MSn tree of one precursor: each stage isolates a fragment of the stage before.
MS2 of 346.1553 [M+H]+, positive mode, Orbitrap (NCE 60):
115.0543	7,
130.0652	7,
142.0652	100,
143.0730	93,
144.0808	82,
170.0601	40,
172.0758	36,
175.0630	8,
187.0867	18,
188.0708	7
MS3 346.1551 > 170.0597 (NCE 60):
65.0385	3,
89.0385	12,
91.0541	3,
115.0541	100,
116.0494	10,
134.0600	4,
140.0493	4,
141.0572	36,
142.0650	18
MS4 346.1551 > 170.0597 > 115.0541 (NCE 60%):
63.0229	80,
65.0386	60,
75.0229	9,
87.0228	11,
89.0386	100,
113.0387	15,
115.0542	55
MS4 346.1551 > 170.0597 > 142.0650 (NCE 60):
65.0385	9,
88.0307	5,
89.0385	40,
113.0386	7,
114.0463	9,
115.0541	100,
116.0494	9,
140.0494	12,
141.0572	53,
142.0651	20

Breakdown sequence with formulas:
C21H20N3O2+ -(C10H12N2O)-> C11H8NO+ -(C2HNO)-> C9H7+
C21H20N3O2+ -(C10H12N2O)-> C11H8NO+ -(CO)-> C10H8N+
What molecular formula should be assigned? C21H19N3O2. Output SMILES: Cc1ccnc2ccc(C(=O)N3Cc4ccccc4CC3C(N)=O)cc12.
